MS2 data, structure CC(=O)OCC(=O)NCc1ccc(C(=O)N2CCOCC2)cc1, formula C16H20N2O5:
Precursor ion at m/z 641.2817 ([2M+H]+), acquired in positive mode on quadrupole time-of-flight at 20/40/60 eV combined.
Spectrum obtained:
192.066 153 C10H10NO3+
204.103 260 C12H14NO2+
234.077 120 C12H12NO4+
279.134 312 C14H19N2O4+
321.145 999 C16H21N2O5+
CCS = 239.4
